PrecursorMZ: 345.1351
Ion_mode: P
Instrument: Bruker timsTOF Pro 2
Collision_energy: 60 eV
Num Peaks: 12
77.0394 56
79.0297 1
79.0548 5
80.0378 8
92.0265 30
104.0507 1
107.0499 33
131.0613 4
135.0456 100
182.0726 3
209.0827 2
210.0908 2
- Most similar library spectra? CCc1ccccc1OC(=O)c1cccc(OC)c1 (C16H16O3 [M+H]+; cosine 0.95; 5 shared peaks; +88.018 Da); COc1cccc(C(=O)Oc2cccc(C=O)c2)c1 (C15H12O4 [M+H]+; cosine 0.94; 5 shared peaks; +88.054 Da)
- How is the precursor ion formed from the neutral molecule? [M+H]+
- Elemental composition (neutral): C20H16N4O2
- Suggested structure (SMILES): COc1ccc(C(=O)Nc2c(-c3ccccc3)nc3ncccn23)cc1
